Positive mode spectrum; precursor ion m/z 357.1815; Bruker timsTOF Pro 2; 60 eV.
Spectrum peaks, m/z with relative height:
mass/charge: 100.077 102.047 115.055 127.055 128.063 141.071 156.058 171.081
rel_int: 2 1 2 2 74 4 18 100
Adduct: [M+H]+. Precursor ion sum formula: C20H25N2O4+. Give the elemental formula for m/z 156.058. C11H8O+. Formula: C20H24N2O4. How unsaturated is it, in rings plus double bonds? 10. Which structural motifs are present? amide; alcohol; methoxy; benzene ring; piperidine. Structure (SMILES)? COc1ccc2cc(CNC(=O)C3(O)CCCN(C(C)=O)C3)ccc2c1.
